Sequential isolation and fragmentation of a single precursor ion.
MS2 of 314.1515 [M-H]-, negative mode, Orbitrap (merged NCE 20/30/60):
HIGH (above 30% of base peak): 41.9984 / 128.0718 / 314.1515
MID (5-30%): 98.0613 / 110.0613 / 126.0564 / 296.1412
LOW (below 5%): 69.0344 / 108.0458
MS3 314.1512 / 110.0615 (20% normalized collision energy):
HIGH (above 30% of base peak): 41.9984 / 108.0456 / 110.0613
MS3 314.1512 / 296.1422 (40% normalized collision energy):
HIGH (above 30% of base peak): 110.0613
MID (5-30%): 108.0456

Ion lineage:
C17H20N3O3-, minus C11H12N2O2 gives C6H8NO-
C17H20N3O3-, minus H2O gives C17H18N3O2-
Formula	C17H21N3O3
Smiles	COc1ccc2ccc(NCC3(C(N)=O)CCOCC3)nc2c1
